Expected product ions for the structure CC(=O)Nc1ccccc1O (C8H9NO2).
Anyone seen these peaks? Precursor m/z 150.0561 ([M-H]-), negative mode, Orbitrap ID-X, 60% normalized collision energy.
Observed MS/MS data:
strong (>30%): 108.0451 107.0372
weak (<5%): 91.0185
